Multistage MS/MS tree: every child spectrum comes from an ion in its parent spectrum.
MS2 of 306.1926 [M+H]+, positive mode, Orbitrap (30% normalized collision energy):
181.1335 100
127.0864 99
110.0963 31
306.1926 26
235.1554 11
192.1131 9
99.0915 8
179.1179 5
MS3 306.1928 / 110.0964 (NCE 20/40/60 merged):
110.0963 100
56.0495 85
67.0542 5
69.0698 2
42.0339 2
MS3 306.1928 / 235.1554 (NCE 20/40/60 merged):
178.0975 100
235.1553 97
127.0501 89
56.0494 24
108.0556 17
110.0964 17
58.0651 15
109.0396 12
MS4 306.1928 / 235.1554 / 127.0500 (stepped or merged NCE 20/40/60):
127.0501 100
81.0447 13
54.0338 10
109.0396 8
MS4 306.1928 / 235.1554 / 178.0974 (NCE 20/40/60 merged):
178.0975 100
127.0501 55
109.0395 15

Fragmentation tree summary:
C15H24N5O2+, minus C8H12N4O2 gives C7H12N+
C15H24N5O2+, minus C3H5NO gives C12H19N4O+, minus C3H7N gives C9H12N3O+
{"formula": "C15H23N5O2", "smiles": "CN1CCC(N2CCC(NC(=O)c3cn(C)cn3)CC2)C1=O"}
